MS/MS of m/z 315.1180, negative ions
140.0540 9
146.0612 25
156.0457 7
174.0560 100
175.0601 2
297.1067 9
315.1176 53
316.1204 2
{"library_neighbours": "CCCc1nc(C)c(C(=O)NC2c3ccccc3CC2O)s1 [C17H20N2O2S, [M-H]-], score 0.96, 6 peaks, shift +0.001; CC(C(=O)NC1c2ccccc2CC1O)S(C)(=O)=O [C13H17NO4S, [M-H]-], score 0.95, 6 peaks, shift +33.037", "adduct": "[M-H]-", "formula": "C17H20N2O2S", "precursor_ion": "C17H19N2O2S-", "fragments": "297.1067 C17H17N2OS-, 174.0560 C10H8NO2-, 156.0457 C10H6NO-, 146.0612 C9H8NO-, 140.0540 C7H10NS-", "rdbe": "9", "groups": "amide, alcohol, benzene ring, thiazole", "smiles": "CC(C)Cc1ncc(C(=O)NC2c3ccccc3CC2O)s1", "instrument": "Bruker timsTOF Pro 2", "collision_energy": "20 eV", "ccs": "182.5"}
